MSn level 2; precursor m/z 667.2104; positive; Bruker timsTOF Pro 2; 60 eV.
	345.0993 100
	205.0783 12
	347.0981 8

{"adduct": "[2M+Na]+", "formula": "C14H18N4O3S", "fragments": "345.0993 C14H18N4NaO3S+"}
